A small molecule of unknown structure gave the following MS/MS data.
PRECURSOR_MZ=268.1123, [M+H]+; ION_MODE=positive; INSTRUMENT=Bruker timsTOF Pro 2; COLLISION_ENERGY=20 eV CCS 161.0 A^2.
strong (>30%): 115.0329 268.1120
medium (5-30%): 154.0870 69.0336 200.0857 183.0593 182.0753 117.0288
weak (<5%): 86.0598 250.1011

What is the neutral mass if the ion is [M+H]+? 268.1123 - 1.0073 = 267.1050 Da.
20 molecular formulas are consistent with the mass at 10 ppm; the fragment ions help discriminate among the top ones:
C9H18FN3O3S -1.0 ppm, 86%
C12H17N3O2S +3.3 ppm, 97%
C10H19FNO4P +5.4 ppm, 97%
C7H18ClN7S +6.5 ppm, 83%
Candidate C12H17N3O2S preferred (+3.3 ppm, RDBE 6); candidates such as C10H19FNO4P achieve the same coverage only with more heteroatom kinds.
Explaining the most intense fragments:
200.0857 C8H14N3OS+, loss of C4H4O
183.0593 C8H11N2OS+, loss of C4H7NO
154.0870 C8H12NO2+, loss of C4H6N2S
115.0329 C4H7N2S+, loss of C8H11NO2
69.0336 C4H5O+, loss of C8H13N3OS
The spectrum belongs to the C12H17N3O2S compound Cc1cc(NC(=O)CCCNC(=O)C2CC2)sn1.
